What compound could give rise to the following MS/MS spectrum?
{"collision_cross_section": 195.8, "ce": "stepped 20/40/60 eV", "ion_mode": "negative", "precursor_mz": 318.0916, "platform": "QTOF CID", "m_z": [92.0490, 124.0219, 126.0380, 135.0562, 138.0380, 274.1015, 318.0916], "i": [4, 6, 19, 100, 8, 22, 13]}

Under [M-H]-, neutral M equals 318.0916 + 1.0073 = 319.0989 Da.
We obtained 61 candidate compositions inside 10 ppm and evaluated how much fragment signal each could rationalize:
C15H17N3O3S -0.6 ppm, 100%
C9H18N7O2PS +2.7 ppm, 100%
C12H15F2N3O5 +2.8 ppm, 100%
C12H18FN3O4S -4.2 ppm, 100%
C10H12F3N7O2 -5.0 ppm, 100%
The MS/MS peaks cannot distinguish C15H17N3O3S from C12H15F2N3O5. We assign C15H17N3O3S (-0.6 ppm error, RDBE 9).
Explained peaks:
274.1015 C14H16N3OS-, loss of carbon dioxide (CO2)
138.0380 C7H8NS-, loss of C8H8N2O3
135.0562 C7H7N2O-, loss of C8H9NO2S
126.0380 C6H8NS-, loss of C9H8N2O3
124.0219 C6H6NS-, loss of C9H10N2O3
92.0490 C6H6N-, loss of C9H10N2O3S
So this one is 6-{[2-(5-ethyl-1,3-thiazol-2-yl)ethyl]carbamoyl}-2-methylpyridine-3-carboxylic acid, C15H17N3O3S, with SMILES CCc1cnc(CCNC(=O)c2ccc(C(=O)O)c(C)n2)s1.
